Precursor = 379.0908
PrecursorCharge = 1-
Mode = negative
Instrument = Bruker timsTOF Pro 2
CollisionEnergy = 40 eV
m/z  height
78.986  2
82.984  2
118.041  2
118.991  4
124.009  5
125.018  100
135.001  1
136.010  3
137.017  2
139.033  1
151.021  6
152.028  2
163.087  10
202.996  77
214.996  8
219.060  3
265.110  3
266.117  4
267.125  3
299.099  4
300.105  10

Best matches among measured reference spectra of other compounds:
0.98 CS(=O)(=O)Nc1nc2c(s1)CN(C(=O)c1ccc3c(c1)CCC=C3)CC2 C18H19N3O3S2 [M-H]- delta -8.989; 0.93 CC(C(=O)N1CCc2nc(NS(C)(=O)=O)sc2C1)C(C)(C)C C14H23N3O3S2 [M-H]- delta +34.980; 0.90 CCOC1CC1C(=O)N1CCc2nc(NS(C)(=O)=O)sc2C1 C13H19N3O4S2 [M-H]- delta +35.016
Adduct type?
[M-H]-
Theoretical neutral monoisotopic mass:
380.0977
Q: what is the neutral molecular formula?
C16H20N4O3S2
Annotate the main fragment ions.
300.105 C15H16N4OS-; 163.087 C9H11N2O-; 125.018 C5H5N2S-
Report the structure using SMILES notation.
CN(C)c1cccc(C(=O)N2CCc3nc(NS(C)(=O)=O)sc3C2)c1
Putative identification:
N-{5-[3-(dimethylamino)benzoyl]-4H,5H,6H,7H-[1,3]thiazolo[5,4-c]pyridin-2-yl}methanesulfonamide
